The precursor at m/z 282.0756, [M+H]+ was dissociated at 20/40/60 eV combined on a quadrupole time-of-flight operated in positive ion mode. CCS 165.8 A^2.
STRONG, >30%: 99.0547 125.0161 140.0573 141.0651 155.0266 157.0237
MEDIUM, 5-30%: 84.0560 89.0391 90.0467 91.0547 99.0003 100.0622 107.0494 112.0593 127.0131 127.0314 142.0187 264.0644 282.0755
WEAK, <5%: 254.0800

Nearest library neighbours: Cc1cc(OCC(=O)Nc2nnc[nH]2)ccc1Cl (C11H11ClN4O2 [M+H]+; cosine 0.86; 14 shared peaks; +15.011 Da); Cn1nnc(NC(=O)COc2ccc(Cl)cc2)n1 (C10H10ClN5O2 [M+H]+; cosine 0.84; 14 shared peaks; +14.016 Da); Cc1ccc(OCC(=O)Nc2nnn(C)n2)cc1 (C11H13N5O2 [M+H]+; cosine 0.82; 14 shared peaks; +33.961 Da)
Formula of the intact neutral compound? C11H12ClN5O2
Formula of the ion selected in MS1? C11H13ClN5O2+
Structurally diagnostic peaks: 125.0161 = chlorobenzyl
Connectivity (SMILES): Cc1cc(Cl)ccc1OCC(=O)Nc1nnn(C)n1
